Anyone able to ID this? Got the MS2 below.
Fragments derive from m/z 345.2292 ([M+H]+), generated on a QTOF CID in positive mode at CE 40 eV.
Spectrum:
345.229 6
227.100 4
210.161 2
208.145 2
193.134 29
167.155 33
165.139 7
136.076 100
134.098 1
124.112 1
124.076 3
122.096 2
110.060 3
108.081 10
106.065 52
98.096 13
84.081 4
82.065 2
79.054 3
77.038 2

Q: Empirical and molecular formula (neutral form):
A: C19H28N4O2
Q: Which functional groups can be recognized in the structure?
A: methoxy; tertiary amine; urea; pyridine; piperidine; pyrrolidine
Q: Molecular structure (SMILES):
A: COc1nc(C)ccc1CNC(=O)N1CC2CN3CCCCC3C2C1
